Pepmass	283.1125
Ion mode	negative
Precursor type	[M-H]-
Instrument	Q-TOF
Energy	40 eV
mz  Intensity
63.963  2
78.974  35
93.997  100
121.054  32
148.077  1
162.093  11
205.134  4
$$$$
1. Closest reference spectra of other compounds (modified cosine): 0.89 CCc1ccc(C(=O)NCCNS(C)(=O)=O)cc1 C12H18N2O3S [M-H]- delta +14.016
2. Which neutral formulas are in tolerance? C13H20N2O3S (+1.1 ppm), C13H18ClFN4 (-2.2 ppm), C12H22ClFO4 (+2.5 ppm), C13H20F4S (-8.5 ppm), C11H19F3N2OS (+9.7 ppm); 31 CHNOPSFCl formulas within 10 ppm
3. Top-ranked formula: C13H20N2O3S
4. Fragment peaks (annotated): 205.134 C12H17N2O-; 162.093 C10H12NO-; 121.054 C7H7NO-; 93.997 CH4NO2S-; 78.974 HNO2S-
5. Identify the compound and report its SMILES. Cc1ccc2c(c1)OC(C)CN2CCNS(C)(=O)=O
6. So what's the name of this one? N-[2-(2,7-dimethyl-3,4-dihydro-2H-1,4-benzoxazin-4-yl)ethyl]methanesulfonamide
